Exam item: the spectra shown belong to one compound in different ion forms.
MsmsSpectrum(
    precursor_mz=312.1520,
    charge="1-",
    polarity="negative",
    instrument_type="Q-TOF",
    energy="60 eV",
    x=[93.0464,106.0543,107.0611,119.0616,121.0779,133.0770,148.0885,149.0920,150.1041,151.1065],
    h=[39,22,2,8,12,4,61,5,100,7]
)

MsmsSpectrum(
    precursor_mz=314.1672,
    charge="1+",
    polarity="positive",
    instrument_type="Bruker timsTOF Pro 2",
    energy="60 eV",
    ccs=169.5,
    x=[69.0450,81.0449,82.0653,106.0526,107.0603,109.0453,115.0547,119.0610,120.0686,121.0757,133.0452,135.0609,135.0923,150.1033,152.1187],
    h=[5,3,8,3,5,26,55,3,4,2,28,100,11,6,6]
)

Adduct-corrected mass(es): 313.1593 from 312.1520 as [M-H]-, 313.1599 from 314.1672 as [M+H]+.
{"formula": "C18H20FN3O", "fragments": "from the [M-H]- precursor, 150.1041 C8H12N3-, 148.0885 C8H10N3-, 133.0770 C8H9N2-, 119.0616 C7H7N2-", "smiles": "O=C(C1CCc2cc(F)ccc21)N1CCC(c2ncc[nH]2)CC1"}
